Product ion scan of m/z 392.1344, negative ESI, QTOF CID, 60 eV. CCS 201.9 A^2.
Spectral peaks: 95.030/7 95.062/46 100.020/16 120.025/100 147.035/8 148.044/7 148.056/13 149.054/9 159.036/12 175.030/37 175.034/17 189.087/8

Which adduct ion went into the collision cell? [M-H]-. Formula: C21H17F2N5O. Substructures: amide; benzene ring; pyrazole; aryl fluoride. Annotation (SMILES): Cc1nn(-c2ccc(F)cc2)c(C)c1C(=O)Nc1cnn(-c2ccccc2F)c1.
